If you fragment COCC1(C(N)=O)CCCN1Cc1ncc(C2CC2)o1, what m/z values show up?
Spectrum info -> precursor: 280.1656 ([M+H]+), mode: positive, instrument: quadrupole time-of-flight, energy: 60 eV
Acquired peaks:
major (over 30%) at m/z 82.0661, 114.0921.
moderate (5 to 30%) at m/z 85.0654, 86.0607, 98.0608, 122.0609.
minor (up to 5%) at m/z 80.0499, 94.0657.
